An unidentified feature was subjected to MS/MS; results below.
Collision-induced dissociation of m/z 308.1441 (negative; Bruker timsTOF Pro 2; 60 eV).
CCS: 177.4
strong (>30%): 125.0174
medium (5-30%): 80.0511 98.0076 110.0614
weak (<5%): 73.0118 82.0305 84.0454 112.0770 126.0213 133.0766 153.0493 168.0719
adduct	[M-H]-
neutral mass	309.1511
precursor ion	C15H22N3O2S-
fragments	125.0174 C5H5N2S-, 110.0614 C6H8NO-, 80.0511 C5H6N-
formula	C15H23N3O2S
smiles	Cc1nc(CC(C)C)c(NC(=O)N2C3CCC2COC3)s1
